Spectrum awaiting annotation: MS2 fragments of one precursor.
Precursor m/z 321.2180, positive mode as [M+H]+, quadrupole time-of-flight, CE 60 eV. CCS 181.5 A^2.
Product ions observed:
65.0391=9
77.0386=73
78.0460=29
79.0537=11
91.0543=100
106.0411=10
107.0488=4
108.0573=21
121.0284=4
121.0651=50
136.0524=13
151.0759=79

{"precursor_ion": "C18H29N2O3+", "fragments": "151.0759 C9H11O2+, 136.0524 C8H8O2+, 121.0651 C8H9O+, 108.0573 C7H8O+, 91.0543 C7H7+, 79.0537 C6H7+, 78.0460 C6H6+, 77.0386 C6H5+", "formula": "C18H28N2O3", "name": "N-{1-[(3,5-dimethoxyphenyl)methyl]pyrrolidin-3-yl}-2,2-dimethylpropanamide", "smiles": "COc1cc(CN2CCC(NC(=O)C(C)(C)C)C2)cc(OC)c1"}
